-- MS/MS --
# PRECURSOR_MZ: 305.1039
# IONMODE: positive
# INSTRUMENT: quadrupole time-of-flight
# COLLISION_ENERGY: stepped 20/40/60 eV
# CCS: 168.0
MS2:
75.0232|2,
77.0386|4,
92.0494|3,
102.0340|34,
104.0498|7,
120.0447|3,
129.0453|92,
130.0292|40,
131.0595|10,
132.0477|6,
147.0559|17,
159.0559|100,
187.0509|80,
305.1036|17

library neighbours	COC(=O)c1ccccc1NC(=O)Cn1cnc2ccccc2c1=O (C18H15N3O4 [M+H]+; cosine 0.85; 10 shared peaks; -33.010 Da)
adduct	[M+H]+
candidate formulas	C9H14ClFN8O (+1.0 ppm), C17H12N4O2 (+2.0 ppm), C13H17FO7 (+2.6 ppm), C9H17ClN8S (-6.3 ppm); 53 CHNOPSFCl formulas within 10 ppm
formula	C17H12N4O2
fragments	187.0509 C10H7N2O2+; 159.0559 C9H7N2O+; 129.0453 C8H5N2+
smiles	N#Cc1ccccc1NC(=O)Cn1cnc2ccccc2c1=O
